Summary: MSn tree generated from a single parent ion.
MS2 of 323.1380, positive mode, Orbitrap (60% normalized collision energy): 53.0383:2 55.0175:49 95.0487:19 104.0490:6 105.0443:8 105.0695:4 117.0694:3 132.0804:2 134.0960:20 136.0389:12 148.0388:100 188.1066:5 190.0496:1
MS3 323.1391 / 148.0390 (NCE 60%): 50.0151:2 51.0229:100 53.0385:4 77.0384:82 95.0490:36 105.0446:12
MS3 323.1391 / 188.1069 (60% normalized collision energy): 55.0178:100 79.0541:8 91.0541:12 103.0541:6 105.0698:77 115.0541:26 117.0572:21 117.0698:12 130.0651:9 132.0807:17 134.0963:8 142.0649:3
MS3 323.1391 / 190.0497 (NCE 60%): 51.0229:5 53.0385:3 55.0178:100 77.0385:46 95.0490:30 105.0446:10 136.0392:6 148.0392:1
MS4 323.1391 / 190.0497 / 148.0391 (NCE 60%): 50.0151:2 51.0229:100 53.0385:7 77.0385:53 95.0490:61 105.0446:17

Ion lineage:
C19H19N2O3+, minus C11H13NO gives C8H6NO2+
C19H19N2O3+, minus C7H5NO2 gives C12H14NO+
C19H19N2O3+, minus C9H11N gives C10H8NO3+, minus C2H2O gives C8H6NO2+
adduct: [M+H]+
formula: C19H18N2O3
smiles: O=C(CCn1c(=O)oc2ccccc21)N1CCc2ccccc2C1
